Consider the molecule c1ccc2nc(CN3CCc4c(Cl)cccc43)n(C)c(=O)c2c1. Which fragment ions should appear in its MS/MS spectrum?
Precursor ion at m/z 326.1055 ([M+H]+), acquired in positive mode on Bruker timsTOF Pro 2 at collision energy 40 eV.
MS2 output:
130.0659 116 C9H8N+
131.0734 110 C9H9N+
166.0425 999 C9H9ClN+
CCS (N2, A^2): 176.7
